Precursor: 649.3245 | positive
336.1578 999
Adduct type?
[2M+Na]+
Calculate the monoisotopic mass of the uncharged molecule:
313.1678
What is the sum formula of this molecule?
C19H23NO3
Precursor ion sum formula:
C38H46N2NaO6+
What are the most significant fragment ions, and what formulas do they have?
336.1578 C19H23NNaO3+
Instrument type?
Bruker timsTOF Pro 2
Which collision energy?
stepped 20/40/60 eV
Collision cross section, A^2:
263.2
